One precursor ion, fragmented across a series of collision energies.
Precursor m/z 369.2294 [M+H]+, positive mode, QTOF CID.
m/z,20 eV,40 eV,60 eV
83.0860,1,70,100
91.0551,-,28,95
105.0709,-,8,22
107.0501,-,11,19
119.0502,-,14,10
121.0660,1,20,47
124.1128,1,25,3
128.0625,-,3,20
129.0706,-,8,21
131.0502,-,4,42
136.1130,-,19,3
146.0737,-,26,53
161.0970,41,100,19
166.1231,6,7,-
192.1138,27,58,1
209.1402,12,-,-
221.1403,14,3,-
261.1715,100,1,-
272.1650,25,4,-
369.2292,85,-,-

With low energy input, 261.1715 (C14H21N4O+) is the prominent product ion; with high energy input, 83.0860 (C6H11+) is.
Major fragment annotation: 261.1715 C14H21N4O+, 221.1403 C11H17N4O+, 209.1402 C10H17N4O+, 192.1138 C10H14N3O+, 161.0970 C11H13O+, 146.0737 C8H8N3+, 136.1130 C9H14N+, 131.0502 C9H7O+
Which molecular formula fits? C21H28N4O2
SMILES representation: COc1ccccc1C1CCCN1C(=O)c1nnn(CC2CCCC2)c1C
